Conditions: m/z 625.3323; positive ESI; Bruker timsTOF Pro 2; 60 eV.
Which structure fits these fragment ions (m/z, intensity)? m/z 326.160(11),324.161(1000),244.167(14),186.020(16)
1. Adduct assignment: [2M+Na]+
2. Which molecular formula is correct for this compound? C15H27NO3S
3. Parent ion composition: C30H54N2NaO6S2+
4. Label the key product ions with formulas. 324.161 C15H27NNaO3S+
5. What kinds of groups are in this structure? amide; sulfone
6. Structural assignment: C12(CCCCC1)CN(C(=O)CCS(C)(=O)=O)C2C(C)C
7. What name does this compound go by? 3-methanesulfonyl-1-[1-(propan-2-yl)-2-azaspiro[3.5]nonan-2-yl]propan-1-one
